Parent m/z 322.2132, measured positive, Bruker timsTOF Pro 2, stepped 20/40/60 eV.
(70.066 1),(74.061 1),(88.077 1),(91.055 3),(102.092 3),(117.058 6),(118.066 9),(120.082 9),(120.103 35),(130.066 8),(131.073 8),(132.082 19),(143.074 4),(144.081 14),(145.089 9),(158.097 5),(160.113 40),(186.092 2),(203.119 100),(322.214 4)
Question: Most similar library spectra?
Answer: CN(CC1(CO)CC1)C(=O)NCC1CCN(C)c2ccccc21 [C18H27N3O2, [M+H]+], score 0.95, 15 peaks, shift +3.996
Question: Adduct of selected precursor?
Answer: [M+H]+
Question: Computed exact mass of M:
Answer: 321.2052
Question: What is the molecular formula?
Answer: C17H27N3O3
Question: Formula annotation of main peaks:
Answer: 203.119 C12H15N2O+, 160.113 C11H14N+, 145.089 C10H11N+, 144.081 C10H10N+, 132.082 C9H10N+, 120.103 C5H14NO2+, 120.082 C8H10N+, 118.066 C8H8N+
Question: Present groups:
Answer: alcohol; methoxy; aniline nitrogen; urea; benzene ring
Question: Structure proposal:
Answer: OCC(CCOC)NC(=O)NCC1CCN(C)c2ccccc21
